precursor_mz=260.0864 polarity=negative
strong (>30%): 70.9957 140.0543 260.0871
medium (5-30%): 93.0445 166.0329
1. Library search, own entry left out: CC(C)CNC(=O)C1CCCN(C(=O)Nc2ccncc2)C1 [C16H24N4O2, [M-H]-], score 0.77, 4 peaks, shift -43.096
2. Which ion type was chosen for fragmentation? [M-H]-
3. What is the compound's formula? C13H15N3OS
4. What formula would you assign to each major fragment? 166.0329 C8H8NOS-; 140.0543 C7H10NS-; 93.0445 C5H5N2-
5. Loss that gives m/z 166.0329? C5H6N2
6. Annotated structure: CC(C)c1nc(CC(=O)Nc2cccnc2)cs1
7. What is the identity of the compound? 2-[2-(propan-2-yl)-1,3-thiazol-4-yl]-N-(pyridin-3-yl)acetamide
8. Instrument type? Bruker timsTOF Pro 2
9. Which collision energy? stepped 20/40/60 eV
10. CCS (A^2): 167.6
